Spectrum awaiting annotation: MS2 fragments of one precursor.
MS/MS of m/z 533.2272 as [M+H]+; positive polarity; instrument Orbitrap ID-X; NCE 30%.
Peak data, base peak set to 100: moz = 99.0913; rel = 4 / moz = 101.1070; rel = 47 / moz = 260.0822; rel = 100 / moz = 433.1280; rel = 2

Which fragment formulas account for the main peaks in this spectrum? 260.0822 C16H10N3O+, 101.1070 C5H13N2+, 99.0913 C5H11N2+
Single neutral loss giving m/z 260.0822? C13H18F3N3
State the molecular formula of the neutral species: C29H27F3N6O
What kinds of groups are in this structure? amide, tertiary amine, benzene ring, piperazine, imidazole, trifluoromethyl, alkyne
Top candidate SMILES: c1cc(C(=O)Nc2ccc(CN3CCN(C)CC3)c(C(F)(F)F)c2)cc(C#Cc2cnc3cccnn23)c1C
What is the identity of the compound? Ponatinib
